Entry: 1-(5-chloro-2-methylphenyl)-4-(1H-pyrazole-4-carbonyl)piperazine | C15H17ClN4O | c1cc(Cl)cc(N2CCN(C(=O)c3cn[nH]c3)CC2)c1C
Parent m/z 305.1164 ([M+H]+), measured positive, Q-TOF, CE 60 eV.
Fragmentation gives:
below 5%	152.0265 [C8H7ClN+], 153.0336
5-30%	117.0580 [C8H7N+], 118.0654 [C8H8N+], 132.0814 [C9H10N+], 133.0888 [C9H11N+], 168.0575 [C9H11ClN+]
above 30% of base peak	95.0244 [C4H3N2O+]
CCS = 174.8
